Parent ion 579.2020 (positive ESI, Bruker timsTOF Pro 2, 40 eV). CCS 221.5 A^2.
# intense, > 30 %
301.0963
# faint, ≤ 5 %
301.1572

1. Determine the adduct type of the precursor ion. [2M+Na]+
2. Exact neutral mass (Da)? 278.1067
3. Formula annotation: C14H15FN2O3
